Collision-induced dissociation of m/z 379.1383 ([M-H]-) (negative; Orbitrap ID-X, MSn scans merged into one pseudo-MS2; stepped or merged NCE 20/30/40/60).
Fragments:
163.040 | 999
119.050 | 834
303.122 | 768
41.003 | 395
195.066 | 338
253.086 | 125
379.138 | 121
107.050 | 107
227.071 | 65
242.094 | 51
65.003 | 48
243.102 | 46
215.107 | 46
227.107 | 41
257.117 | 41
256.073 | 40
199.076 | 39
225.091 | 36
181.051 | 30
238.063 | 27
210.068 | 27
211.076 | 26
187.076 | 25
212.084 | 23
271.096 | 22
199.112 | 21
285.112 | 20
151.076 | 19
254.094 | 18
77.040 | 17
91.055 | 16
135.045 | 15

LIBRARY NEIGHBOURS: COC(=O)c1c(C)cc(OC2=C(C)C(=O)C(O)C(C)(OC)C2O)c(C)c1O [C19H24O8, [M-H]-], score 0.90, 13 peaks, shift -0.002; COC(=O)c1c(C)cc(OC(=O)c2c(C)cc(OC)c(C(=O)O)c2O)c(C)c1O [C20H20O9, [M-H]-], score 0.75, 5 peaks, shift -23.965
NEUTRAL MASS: 380.1471
FORMULA: C19H24O8
SMILES: COC(=O)c1c(C)cc(O)c(C)c1OC1C(=O)C(C)=C(O)C(O)C1(C)OC
NAME: methyl 2-(4,5-dihydroxy-6-methoxy-3,6-dimethyl-2-oxocyclohex-3-en-1-yl)oxy-4-hydroxy-3,6-dimethylbenzoate
REPORTED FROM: Penicillium roseopurpureum
